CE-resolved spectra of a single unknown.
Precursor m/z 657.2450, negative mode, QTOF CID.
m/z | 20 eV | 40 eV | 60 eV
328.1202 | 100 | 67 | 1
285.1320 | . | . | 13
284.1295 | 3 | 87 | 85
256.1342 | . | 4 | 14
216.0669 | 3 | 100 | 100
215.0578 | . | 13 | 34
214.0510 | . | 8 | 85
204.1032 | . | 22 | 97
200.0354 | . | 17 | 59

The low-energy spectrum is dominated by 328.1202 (C18H18NO5-), the high-energy spectrum by 216.0669 (C12H10NO3-).
ADDUCT: [2M-H]-
FRAGMENTS: 328.1202 C18H18NO5-; 284.1295 C17H18NO3-; 256.1342 C16H18NO2-; 216.0669 C12H10NO3-; 214.0510 C12H8NO3-; 204.1032 C12H14NO2-
FORMULA: C18H19NO5
SMILES: O=C(NCc1ccc(C(=O)O)o1)c1cccc(OC2CCCC2)c1
